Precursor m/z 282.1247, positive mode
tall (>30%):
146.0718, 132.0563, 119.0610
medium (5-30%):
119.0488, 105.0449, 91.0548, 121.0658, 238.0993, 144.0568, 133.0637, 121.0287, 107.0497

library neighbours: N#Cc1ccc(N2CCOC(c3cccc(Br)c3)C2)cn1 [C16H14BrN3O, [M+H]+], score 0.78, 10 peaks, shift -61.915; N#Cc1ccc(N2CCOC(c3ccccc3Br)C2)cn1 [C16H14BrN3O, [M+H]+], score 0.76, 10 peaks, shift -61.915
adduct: [M+H]+
neutral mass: 281.1164
formula: C16H15N3O2
fragments: 238.0993 C14H12N3O+, 146.0718 C8H8N3+, 132.0563 C7H6N3+, 121.0658 C8H9O+, 119.0610 C7H7N2+, 119.0488 C8H7O+, 105.0449 C6H5N2+, 91.0548 C7H7+
smiles: N#Cc1ccc(N2CCOC(c3cccc(O)c3)C2)cn1
instrument: Bruker timsTOF Pro 2
collision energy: 40 eV
ccs: 171.8
